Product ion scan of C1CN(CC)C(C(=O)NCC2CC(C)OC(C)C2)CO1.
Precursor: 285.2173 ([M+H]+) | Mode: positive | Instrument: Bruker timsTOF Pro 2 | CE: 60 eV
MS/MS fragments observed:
# dominant [> 30 %]
84.0815 [C5H10N+]; 114.0923 [C6H12NO+]
# intermediate [5–30 %]
86.0972 [C5H12N+]
# minor [≤ 5 %]
85.0528 [C4H7NO+]; 86.0604 [C4H8NO+]
Ion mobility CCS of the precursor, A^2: 174.5
